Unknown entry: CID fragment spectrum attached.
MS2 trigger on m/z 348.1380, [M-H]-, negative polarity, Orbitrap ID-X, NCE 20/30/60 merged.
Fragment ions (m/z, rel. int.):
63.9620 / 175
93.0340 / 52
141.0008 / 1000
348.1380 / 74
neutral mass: 349.1460
precursor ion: C17H22N3O3S-
fragments: 63.9620 O2S-
formula: C17H23N3O3S
rdbe: 8
groups: amide, sulfone, benzene ring, pyrazole
smiles: Cc1cc(NC(=O)CCCS(=O)(=O)c2ccccc2)n(C(C)C)n1
